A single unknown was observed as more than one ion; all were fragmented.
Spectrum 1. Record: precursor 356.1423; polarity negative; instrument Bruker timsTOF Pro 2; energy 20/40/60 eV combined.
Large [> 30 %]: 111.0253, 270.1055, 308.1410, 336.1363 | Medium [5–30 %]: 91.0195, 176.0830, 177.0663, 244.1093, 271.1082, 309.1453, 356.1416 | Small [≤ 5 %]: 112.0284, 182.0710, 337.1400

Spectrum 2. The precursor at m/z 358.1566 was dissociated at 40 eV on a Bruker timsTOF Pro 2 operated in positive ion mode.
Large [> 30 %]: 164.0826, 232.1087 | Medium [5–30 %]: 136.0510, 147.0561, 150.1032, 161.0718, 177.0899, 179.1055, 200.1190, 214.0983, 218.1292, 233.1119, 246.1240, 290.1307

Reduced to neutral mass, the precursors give 357.1496 from 356.1423 as [M-H]-; 357.1493 from 358.1566 as [M+H]+.
Q: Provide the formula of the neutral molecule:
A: C19H20FN3O3
Q: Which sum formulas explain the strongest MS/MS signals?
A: from the [M+H]+ precursor, 290.1307 C15H17FN3O2+; 246.1240 C13H16N3O2+; 218.1292 C12H16N3O+; 136.0510 C6H6N3O+
Q: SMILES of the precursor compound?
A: CCC(Oc1ccccc1F)C(=O)Nc1ccc(NC(=O)C2CC2)nc1
